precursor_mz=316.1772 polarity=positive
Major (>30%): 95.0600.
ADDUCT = [M+H]+
CANDIDATE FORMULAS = C16H21N5O2 (+1.3 ppm), C12H26FNO7 (+1.9 ppm), C11H22ClN9 (+4.0 ppm); 11 CHNOPSFCl formulas within 5 ppm
FORMULA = C16H21N5O2
FRAGMENTS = 95.0600 C5H7N2+
SMILES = CN(Cc1cnn(C)c1)C(=O)c1cc(N2CCOCC2)ccn1
INSTRUMENT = Orbitrap ID-X
COLLISION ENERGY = NCE 30%
